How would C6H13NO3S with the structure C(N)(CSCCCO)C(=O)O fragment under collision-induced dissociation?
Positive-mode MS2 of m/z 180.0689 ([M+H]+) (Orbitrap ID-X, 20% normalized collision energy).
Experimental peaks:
<peaks>
	57.0332 [0.03]
	59.0489 [0.04]
	62.9896 [0.02]
	73.0103 [0.05]
	91.0209 [1.00]
	163.0423 [0.56]
</peaks>
